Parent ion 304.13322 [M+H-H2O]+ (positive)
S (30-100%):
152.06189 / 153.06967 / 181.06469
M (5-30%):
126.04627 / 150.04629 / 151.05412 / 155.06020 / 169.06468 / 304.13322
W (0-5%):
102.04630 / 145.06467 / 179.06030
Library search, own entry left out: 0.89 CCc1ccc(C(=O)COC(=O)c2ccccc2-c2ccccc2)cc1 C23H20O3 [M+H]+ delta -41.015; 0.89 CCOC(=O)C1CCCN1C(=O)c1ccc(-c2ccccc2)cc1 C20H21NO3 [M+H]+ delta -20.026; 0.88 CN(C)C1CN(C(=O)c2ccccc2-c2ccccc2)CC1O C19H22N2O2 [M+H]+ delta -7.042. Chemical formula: C20H19NO3. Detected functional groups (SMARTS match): amide, alcohol, benzene ring, furan. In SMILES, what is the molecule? CC(O)(CNC(=O)c1ccc(-c2ccccc2)cc1)c1ccco1. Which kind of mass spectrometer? Orbitrap ID-X, MSn scans merged into one pseudo-MS2. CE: merged NCE 20/30/40/60.
